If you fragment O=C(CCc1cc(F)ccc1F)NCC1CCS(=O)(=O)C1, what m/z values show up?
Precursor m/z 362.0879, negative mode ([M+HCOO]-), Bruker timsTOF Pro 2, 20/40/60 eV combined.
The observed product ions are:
m/z | relative abundance (%)
296.0765 | 100
164.0519 | 79
316.0826 | 66
63.9632 | 7
162.0358 | 6
64.9704 | 4
232.1128 | 2
